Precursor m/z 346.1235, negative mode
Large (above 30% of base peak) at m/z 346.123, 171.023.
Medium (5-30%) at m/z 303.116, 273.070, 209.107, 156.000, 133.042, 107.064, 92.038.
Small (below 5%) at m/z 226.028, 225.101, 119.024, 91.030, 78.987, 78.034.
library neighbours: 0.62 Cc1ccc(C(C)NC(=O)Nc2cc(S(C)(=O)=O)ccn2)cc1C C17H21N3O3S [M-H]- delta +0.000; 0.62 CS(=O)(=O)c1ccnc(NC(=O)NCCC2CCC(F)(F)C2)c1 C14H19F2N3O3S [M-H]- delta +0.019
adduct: [M-H]-
neutral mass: 347.1304
candidate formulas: C17H21N3O3S (+1.2 ppm), C12H24F3N3OS2 (-1.5 ppm), C15H23FNO5P (+2.8 ppm); 71 CHNOPSFCl formulas within 10 ppm
formula: C17H21N3O3S
groups: sulfone, urea, benzene ring, pyridine
smiles: Cc1cccc(C)c1CN(C)C(=O)Nc1cc(S(C)(=O)=O)ccn1
instrument: Bruker timsTOF Pro 2
collision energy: 20/40/60 eV combined
ccs: 188.3
